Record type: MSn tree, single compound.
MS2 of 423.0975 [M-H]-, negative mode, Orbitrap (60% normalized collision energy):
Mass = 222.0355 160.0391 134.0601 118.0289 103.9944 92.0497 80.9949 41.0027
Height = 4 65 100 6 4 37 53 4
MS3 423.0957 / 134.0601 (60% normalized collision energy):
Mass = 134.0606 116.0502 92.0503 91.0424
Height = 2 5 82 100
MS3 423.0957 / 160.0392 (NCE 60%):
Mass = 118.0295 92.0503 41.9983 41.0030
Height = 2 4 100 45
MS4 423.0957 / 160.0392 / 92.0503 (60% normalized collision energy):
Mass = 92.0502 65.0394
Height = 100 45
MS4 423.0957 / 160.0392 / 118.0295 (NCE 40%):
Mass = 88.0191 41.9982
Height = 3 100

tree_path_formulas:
C20H15F4N2O4-, minus C12H7F4NO3 gives C8H8NO-
Which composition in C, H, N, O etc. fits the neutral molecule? C20H16F4N2O4
Proposed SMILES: CC(=O)c1ccc(NC(=O)C(F)(F)C(F)(F)C(=O)Nc2ccc(C(C)=O)cc2)cc1
